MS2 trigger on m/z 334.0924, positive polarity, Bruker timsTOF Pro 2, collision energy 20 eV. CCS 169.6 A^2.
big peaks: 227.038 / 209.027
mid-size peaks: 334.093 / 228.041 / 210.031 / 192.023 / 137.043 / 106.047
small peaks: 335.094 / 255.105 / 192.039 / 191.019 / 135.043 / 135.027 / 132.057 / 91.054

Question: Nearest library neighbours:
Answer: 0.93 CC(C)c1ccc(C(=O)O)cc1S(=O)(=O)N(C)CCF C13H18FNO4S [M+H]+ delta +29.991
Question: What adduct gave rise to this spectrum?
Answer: [M+H]+
Question: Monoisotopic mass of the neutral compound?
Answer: 333.0846
Question: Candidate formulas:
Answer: C14H17F2NO4S (+1.5 ppm), C11H22Cl2FN3OS (+2.0 ppm), C14H21Cl2N3S (+5.4 ppm), C9H20FN3O5S2 (+6.9 ppm), C20H15NO2S (+8.3 ppm); 72 CHNOPSFCl formulas within 10 ppm
Question: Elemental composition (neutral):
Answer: C14H17F2NO4S
Question: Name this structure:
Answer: 3-{[(3R,4S)-3,4-difluoropyrrolidin-1-yl]sulfonyl}-4-(propan-2-yl)benzoic acid
Question: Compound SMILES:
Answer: CC(C)c1ccc(C(=O)O)cc1S(=O)(=O)N1CC(F)C(F)C1
